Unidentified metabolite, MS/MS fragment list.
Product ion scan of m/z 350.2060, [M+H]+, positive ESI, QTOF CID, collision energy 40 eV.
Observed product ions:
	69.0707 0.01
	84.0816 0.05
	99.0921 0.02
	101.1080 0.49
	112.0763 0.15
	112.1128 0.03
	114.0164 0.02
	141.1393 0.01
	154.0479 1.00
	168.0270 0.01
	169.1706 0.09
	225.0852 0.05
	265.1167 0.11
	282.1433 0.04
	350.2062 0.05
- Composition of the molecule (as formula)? C16H26F3N3O2
- SMILES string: CC1CN(C(=O)C(C)(C)NC(=O)C(F)(F)F)CCN1C1CCCC1
